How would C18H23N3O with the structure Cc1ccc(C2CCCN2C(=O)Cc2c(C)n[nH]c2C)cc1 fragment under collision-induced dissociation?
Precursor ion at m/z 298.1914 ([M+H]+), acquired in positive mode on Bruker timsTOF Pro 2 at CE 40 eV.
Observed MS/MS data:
>30%	109.076 [C6H9N2+] 145.101 [C11H13+]
5-30%	105.070 [C8H9+] 137.071 [C7H9N2O+] 130.078 [C10H10+] 117.070 [C9H9+]
<5%	143.086 [C11H11+] 91.055 [C7H7+] 129.070 [C10H9+] 298.191 [C18H24N3O+] 115.054 [C9H7+] 68.049 [C4H6N+] 128.062 [C10H8+]
